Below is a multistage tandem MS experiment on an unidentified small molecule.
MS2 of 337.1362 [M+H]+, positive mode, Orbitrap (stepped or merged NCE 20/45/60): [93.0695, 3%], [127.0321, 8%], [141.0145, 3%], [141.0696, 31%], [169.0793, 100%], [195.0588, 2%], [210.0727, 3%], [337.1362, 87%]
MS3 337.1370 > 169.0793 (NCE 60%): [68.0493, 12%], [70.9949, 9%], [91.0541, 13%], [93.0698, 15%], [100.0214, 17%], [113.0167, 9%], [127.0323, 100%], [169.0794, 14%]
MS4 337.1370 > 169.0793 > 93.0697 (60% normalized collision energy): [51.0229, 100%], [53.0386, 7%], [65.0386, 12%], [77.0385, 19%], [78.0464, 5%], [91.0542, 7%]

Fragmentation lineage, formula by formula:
C20H21N2OS+ -(C12H8O)-> C8H13N2S+
Question: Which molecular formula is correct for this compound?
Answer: C20H20N2OS
Question: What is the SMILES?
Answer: CC1CCc2nc(NC(=O)Cc3cccc4ccccc34)sc2C1
